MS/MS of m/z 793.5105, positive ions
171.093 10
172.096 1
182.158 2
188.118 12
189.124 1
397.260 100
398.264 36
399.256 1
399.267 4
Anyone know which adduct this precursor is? [2M+H]+
What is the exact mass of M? 396.2525
What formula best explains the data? C23H32N4O2
What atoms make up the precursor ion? C46H65N8O4+
Can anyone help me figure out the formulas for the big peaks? 397.260 C23H33N4O2+; 188.118 C11H14N3+; 171.093 C11H11N2+
Suggested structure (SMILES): CC(NC(=O)C(NC(=O)C1CCCCC1)C(C)C)c1ccc(-n2ccnc2)cc1
Which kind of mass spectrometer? Bruker timsTOF Pro 2
Collision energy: 20/40/60 eV combined
Collision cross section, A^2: 286.1
